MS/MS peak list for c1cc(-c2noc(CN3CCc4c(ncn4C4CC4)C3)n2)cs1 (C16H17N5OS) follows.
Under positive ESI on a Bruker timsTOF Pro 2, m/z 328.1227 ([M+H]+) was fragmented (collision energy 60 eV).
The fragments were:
(135.092,100%) <C8H11N2+>
(94.053,62%) <C5H6N2+>
(137.017,44%) <C6H5N2S+>
(91.054,14%)
(93.057,12%) <C6H7N+>
(81.070,10%)
(80.050,9%)
(147.093,9%) <C9H11N2+>
(81.045,8%) <C4H5N2+>
(120.069,7%) <C7H8N2+>
(110.005,7%)
(107.061,6%) <C6H7N2+>
(95.060,6%) <C5H7N2+>
(119.063,6%)
(119.059,6%) <C7H7N2+>
(176.118,5%) <C10H14N3+>
